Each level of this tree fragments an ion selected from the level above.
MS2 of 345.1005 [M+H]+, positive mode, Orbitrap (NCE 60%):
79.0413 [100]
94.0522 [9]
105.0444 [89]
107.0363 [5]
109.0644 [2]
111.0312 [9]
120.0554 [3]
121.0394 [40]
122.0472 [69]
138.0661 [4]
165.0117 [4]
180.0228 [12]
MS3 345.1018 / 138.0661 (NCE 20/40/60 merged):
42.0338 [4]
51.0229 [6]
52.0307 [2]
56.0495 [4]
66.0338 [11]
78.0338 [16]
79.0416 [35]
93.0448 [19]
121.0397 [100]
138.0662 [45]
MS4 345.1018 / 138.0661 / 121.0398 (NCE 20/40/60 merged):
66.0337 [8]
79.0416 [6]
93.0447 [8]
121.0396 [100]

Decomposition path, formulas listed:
C16H17N4O3S+, minus C10H9NO2S gives C6H8N3O+, minus H3N gives C6H5N2O+
Formula	C16H16N4O3S
Smiles	Cc1cccc(OCC(=O)NC(=S)NNC(=O)c2ccncc2)c1
